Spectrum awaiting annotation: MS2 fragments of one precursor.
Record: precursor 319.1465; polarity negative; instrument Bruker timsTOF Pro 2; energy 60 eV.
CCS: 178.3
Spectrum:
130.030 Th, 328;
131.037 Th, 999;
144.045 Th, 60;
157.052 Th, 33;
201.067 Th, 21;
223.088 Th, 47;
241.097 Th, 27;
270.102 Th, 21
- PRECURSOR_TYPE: [M-H]-
- Assigned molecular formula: C17H21FN2O3
- Report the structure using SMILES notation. CCOc1ccc2cc(C(=O)N3CCCC(F)(CO)C3)[nH]c2c1
